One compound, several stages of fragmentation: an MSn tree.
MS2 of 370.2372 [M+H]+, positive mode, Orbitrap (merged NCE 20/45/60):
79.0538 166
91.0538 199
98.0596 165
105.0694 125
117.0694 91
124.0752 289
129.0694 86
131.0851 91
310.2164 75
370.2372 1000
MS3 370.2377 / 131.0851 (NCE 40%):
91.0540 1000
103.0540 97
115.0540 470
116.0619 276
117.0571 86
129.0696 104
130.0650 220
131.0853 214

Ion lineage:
C23H32NO3+, minus C13H21NO3 gives C10H11+
Q: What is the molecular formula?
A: C23H31NO3
Q: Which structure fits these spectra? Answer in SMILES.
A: C#CC1(OC(C)=O)CCC2C3CCC4=CC(=NO)CCC4C3CCC21CC
Q: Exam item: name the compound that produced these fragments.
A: Norgestimate
